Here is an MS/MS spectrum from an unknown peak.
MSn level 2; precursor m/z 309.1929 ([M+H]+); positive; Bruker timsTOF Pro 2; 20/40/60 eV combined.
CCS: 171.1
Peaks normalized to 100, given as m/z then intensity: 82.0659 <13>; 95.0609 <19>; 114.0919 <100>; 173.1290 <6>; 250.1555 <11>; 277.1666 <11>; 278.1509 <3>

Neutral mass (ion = [M+H]+): 309.1929 - 1.0073 = 308.1856 Da.
There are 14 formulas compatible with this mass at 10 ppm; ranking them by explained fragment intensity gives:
C15H24N4O3 +2.5 ppm, 100%
C9H25N8O2P +5.9 ppm, 100%
C10H22F2N8O -9.2 ppm, 93%
Result: C15H24N4O3 (+2.5 ppm, RDBE 6). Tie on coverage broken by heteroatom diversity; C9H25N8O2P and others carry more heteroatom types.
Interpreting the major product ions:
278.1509 C14H20N3O3+, loss of methylamine (CH5N)
277.1666 C14H21N4O2+, loss of methanol (CH4O)
250.1555 C13H20N3O2+, loss of C2H5NO
173.1290 C8H17N2O2+, loss of C7H8N2O
114.0919 C6H12NO+, loss of C9H13N3O2
95.0609 C5H7N2+, loss of C10H18N2O3
82.0659 C5H8N+, loss of C10H17N3O3
For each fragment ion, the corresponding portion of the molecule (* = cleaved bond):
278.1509 *C(=O)C1(COC)CCCN1C(=O)CCc1cnn(C)c1
277.1666 *CC1(C(=O)NC)CCCN1C(=O)CCc1cnn(C)c1
250.1555 *C1(COC)CCCN1C(=O)CCc1cnn(C)c1
173.1290 *N1CCCC1(COC)C(=O)NC
Assigned: 2-(methoxymethyl)-N-methyl-1-[3-(1-methyl-1H-pyrazol-4-yl)propanoyl]pyrrolidine-2-carboxamide / C15H24N4O3 / C1(COC)(C(=O)NC)CCCN1C(=O)CCc1cnn(C)c1
